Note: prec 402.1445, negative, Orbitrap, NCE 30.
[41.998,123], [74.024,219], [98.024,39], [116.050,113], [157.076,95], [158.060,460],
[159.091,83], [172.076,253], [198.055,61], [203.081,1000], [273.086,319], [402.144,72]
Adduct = [M-H]-
Candidate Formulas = C17H26ClN3O6 (+1.9 ppm), C16H31Cl2NO6 (-2.6 ppm), C15H31ClFN3O2S2 (-3.1 ppm), C23H21N3O4 (-3.5 ppm); 65 CHNOPSFCl formulas within 5 ppm
Formula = C23H21N3O4
Smiles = Cc1cc(=O)n(CC(=O)NC(Cc2c[nH]c3ccccc23)C(=O)O)c2ccccc12
